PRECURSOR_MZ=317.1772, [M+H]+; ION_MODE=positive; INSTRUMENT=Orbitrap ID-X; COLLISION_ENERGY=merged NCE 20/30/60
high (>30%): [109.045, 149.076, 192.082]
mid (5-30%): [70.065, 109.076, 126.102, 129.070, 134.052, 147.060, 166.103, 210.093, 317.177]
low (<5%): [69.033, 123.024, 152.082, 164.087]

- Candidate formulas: C17H21FN4O (-0.1 ppm), C13H26F2O6 (+0.6 ppm), C19H25ClN2 (-2.2 ppm), C16H28O4S (-2.9 ppm); 13 CHNOPSFCl formulas within 5 ppm
- Molecular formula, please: C17H21FN4O
- Annotation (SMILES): c1(CCNC(=O)N2CCCC2c2ccc(F)cc2)cnn(C)c1
- What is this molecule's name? 2-(4-fluorophenyl)-N-[2-(1-methyl-1H-pyrazol-4-yl)ethyl]pyrrolidine-1-carboxamide
